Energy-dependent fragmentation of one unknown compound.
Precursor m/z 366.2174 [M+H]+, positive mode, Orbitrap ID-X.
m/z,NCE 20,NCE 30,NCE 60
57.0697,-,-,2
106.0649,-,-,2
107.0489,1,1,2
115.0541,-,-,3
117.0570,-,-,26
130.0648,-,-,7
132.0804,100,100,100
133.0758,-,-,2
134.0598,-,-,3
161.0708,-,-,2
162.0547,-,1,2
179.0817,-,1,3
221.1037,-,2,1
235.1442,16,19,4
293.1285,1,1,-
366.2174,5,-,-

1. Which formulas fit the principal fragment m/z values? 235.1442 C13H19N2O2+; 132.0804 C9H10N+; 117.0570 C8H7N+
2. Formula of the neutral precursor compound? C22H27N3O2
3. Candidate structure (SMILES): C(=O)(c1cc(C2CC2)[nH]c(=O)c1)N(CC(C)C)C1CCCc2cccnc21
